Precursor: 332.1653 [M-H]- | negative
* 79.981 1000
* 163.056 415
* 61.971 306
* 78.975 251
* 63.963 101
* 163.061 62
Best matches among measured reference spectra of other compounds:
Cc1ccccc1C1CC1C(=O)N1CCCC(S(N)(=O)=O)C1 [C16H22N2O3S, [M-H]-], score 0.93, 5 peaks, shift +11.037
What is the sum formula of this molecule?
C14H27N3O4S
Can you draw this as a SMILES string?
NS(=O)(=O)C1CCCN(C(=O)CCCCN2CCOCC2)C1
Instrument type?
Bruker timsTOF Pro 2
Collision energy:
60 eV
Collision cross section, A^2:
177.8
